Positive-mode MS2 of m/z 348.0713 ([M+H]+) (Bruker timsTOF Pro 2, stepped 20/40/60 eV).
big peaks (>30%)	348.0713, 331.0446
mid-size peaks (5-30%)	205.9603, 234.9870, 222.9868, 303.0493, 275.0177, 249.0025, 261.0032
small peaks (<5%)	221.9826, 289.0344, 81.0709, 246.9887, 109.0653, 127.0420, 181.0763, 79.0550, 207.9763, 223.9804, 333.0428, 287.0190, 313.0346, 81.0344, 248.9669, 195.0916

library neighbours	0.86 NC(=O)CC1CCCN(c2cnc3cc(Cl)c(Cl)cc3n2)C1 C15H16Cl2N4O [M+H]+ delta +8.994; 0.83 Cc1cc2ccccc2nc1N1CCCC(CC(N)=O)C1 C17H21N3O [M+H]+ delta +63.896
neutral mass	347.0633
formula	C16H18BrN3O
fragments	331.0446 C16H16BrN2O+; 303.0493 C15H16BrN2+; 275.0177 C13H12BrN2+; 261.0032 C12H10BrN2+; 249.0025 C11H10BrN2+; 234.9870 C10H8BrN2+; 222.9868 C9H8BrN2+; 205.9603 C9H5BrN+
smiles	NC(=O)CC1CCCN(c2ccc3cccc(Br)c3n2)C1
name	2-[1-(8-bromoquinolin-2-yl)piperidin-3-yl]acetamide
